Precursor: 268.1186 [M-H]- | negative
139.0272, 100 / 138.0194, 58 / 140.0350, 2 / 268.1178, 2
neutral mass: 269.1263
candidate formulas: C13H19NO5 (-1.7 ppm), C9H15F4N5 (-1.8 ppm), C7H20N5O4P (+2.2 ppm); 7 CHNOPSFCl formulas within 5 ppm
formula: C13H19NO5
groups: alcohol, methoxy, pyridine
smiles: COC(O)(CC(C)C)C1Oc2cc(C)[nH]c(=O)c2O1
instrument: Orbitrap ID-X
collision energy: 20% (normalized)
